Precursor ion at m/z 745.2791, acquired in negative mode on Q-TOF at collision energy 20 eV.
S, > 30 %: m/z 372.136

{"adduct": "[2M-H]-", "formula": "C22H19N3O3", "precursor_ion": "C44H37N6O6-", "fragments": "372.136 C22H18N3O3-", "rdbe": "15"}
